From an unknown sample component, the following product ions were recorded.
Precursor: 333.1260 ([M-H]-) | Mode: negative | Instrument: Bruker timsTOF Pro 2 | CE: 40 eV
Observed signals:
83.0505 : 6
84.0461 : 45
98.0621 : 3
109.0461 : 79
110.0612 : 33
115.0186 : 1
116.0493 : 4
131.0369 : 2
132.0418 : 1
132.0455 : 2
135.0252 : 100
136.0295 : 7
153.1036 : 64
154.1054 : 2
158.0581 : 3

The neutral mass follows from [M-H]- as 333.1260 + 1.0073 = 334.1333 Da.
Formula: C17H19FN2O4, +1.2 ppm, RDBE 9 (one of 64 candidates at 10 ppm).
The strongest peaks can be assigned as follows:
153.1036 C8H13N2O-, loss of C9H5FO3
135.0252 C8H4FO-, loss of C9H14N2O3
116.0493 C8H6N-, loss of C9H12FNO4
110.0612 C6H8NO-, loss of C11H10FNO3
109.0461 C7H6F-, loss of C10H12N2O4
84.0461 C4H6NO-, loss of C13H12FNO3
83.0505 C5H7O-, loss of C12H11FN2O3
The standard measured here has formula C17H19FN2O4 and structure O=C(Cc1ccccc1F)N1CCN(C(=O)C2(C(=O)O)CC2)CC1.
